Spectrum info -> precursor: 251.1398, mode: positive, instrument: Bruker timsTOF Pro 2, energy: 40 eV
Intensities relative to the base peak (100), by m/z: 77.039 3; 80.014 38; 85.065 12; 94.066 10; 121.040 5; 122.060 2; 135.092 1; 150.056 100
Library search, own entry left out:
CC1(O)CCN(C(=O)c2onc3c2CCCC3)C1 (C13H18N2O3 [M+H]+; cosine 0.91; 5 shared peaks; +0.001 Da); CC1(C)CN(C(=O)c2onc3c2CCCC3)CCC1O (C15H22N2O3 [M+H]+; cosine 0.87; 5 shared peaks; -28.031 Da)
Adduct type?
[M+H]+
Possible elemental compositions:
C10H19FN2O4 (-1.4 ppm), C13H18N2O3 (+3.1 ppm), C11H23O4P (-3.5 ppm), C11H20F2N2S (+4.0 ppm); 9 CHNOPSFCl formulas within 10 ppm
Proposed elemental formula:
C13H18N2O3
Q: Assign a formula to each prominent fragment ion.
150.056 C8H8NO2+, 85.065 C5H9O+, 80.014 C4H2NO+
RDBE:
6
Output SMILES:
o1nc2c(c1C(=O)N1CCC1COC)CCCC2
